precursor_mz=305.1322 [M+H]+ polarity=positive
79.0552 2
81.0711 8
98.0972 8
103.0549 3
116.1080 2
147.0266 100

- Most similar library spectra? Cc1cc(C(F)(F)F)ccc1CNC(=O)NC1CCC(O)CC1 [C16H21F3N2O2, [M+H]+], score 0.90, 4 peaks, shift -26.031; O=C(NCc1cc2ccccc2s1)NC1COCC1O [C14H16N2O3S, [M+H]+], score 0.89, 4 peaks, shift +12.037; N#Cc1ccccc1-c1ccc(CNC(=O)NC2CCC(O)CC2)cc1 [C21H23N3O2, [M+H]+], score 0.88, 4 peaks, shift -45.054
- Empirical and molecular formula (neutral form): C16H20N2O2S
- PRECURSOR_FORMULA: C16H21N2O2S+
- In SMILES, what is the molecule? O=C(NCc1cc2ccccc2s1)NCC1CCCC1O
- What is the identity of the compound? 1-[(1-benzothiophen-2-yl)methyl]-3-[(2-hydroxycyclopentyl)methyl]urea
- MS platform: Bruker timsTOF Pro 2
- Collision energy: 40 eV
- Collision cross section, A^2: 247.0
